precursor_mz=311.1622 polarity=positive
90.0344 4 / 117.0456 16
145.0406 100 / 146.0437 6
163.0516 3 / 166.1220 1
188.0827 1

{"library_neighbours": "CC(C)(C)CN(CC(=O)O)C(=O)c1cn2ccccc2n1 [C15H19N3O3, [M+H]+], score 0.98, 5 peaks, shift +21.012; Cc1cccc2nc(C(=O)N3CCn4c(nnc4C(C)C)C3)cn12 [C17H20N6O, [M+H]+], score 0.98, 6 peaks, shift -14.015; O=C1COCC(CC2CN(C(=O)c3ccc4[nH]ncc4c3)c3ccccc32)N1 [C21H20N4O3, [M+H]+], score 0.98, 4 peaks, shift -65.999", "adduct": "[M+H]+", "formula": "C16H18N6O", "fragments": "145.0406 C8H5N2O+, 117.0456 C7H5N2+", "smiles": "CC(C)c1nnc2n1CCN(C(=O)c1cn3ccccc3n1)C2", "instrument": "Bruker timsTOF Pro 2", "collision_energy": "40 eV", "ccs": "177.2"}
